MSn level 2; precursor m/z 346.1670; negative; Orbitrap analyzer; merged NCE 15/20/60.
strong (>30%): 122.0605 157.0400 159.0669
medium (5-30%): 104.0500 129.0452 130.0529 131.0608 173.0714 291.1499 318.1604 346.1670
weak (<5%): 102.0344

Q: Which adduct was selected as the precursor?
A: [M-H]-
Q: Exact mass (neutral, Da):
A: 347.1746
Q: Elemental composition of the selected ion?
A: C20H20N5O-
Q: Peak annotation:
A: 159.0669 C8H7N4-, 122.0605 C7H8NO-, 104.0500 C7H6N-, 102.0344 C7H4N-
Q: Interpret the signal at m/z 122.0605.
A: C7H8NO-
Q: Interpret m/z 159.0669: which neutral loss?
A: C12H13NO
Q: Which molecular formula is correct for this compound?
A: C20H21N5O
Q: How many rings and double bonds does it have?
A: 13
Q: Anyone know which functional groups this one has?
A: amide, benzene ring
Q: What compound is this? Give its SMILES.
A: CC1(c2ccccc2)CC(NC(=O)Cc2ccc(-n3cnnn3)cc2)C1
